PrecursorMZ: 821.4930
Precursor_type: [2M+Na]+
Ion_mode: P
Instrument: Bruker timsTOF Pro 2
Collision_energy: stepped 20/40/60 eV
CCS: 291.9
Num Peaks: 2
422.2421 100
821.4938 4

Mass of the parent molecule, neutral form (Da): 399.2522. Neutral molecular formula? C23H33N3O3. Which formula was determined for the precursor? C46H66N6NaO6+.
